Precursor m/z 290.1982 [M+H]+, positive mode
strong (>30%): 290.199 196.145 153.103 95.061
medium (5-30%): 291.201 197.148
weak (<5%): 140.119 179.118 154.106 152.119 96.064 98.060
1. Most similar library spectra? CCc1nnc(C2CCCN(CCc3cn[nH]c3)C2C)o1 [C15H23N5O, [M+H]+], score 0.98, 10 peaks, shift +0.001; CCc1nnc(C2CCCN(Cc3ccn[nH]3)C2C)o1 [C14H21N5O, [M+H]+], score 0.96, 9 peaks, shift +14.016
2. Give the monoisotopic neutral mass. 289.1903
3. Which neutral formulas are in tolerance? C15H23N5O (+2.3 ppm), C14H27NO5 (+6.9 ppm), C12H27N5OS (-9.4 ppm); 8 CHNOPSFCl formulas within 10 ppm
4. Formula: C15H23N5O
5. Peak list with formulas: 196.145 C10H18N3O+; 153.103 C8H13N2O+; 95.061 C5H7N2+
6. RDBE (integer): 7
7. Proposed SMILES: CCc1nnc(C2CCCN(Cc3n[nH]cc3C)C2C)o1
8. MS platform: Bruker timsTOF Pro 2
9. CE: stepped 20/40/60 eV
10. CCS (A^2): 169.3
